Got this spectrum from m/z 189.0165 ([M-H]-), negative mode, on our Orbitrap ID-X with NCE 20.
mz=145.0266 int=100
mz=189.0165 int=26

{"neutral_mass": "190.0242", "candidate_formulas": "C6H2N6O2 (-0.8 ppm), C6H10N2OS2 (+1.7 ppm), C8H5F3O2 (-2.0 ppm), C11H4F2O (+4.0 ppm)", "formula": "C8H5F3O2", "fragments": "145.0266 C7H4F3-", "neutral_losses": "CO2 (carbon dioxide) to 145.0266", "rdbe": "5", "groups": "carboxylic acid; benzene ring; trifluoromethyl", "smiles": "O=C(O)c1ccc(C(F)(F)F)cc1", "name": "4-(Trifluoromethyl)benzoic acid"}
